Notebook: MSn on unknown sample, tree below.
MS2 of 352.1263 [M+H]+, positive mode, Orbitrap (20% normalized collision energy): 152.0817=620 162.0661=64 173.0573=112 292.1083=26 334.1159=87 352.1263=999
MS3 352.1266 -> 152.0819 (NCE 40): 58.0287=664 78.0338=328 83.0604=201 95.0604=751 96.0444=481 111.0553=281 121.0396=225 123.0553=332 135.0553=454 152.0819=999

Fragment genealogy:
C17H17F3N3O2+ -(C10H7F3O)-> C7H10N3O+
Formula: C17H16F3N3O2
Smiles: c1(C(=O)NC)ccc(NC(=O)C(C)c2ccc(C(F)(F)F)cc2)nc1
